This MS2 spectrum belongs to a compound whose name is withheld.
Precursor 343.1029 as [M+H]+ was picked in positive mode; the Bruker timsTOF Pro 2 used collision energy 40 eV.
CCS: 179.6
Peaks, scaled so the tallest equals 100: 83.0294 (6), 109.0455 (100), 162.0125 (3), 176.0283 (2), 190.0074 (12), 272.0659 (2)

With [M+H]+ as the ion type, we get M = 343.1029 - 1.0073 = 342.0956.
Elemental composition C17H15FN4OS (+1.6 ppm, RDBE 12), picked from 89 formulas within 10 ppm.
Subformula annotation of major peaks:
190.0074 C8H4N3OS+, loss of C9H12FN
162.0125 C7H4N3S+, loss of C10H12FNO
109.0455 C7H6F+, loss of C10H10N4OS; fluorobenzyl
Answer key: N-ethyl-N-[(3-fluorophenyl)methyl]-2-(pyrazin-2-yl)-1,3-thiazole-4-carboxamide (C17H15FN4OS); SMILES CCN(Cc1cccc(F)c1)C(=O)c1csc(-c2cnccn2)n1
